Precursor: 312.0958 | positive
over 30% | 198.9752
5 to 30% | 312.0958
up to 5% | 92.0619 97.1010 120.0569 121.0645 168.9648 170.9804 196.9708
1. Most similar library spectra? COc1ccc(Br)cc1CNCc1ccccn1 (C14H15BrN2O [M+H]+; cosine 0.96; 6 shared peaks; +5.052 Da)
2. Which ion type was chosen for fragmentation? [M+H]+
3. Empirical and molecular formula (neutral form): C15H22BrNO
4. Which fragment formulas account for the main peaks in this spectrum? 198.9752 C8H8BrO+, 170.9804 C7H8Br+
5. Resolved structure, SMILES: C1CCCC(C)C1NCc1cc(Br)ccc1OC
6. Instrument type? Orbitrap ID-X
7. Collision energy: NCE 30
